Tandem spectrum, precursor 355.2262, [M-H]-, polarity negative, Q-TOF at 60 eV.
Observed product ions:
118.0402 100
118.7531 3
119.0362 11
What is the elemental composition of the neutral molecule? C19H28N6O
Q: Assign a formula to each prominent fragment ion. 119.0362 C5H3N4-; 118.0402 C6H4N3-
Structure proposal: CN1CCCC1CCC(=O)NC1CC(Nc2cnc(C#N)cn2)C1(C)C
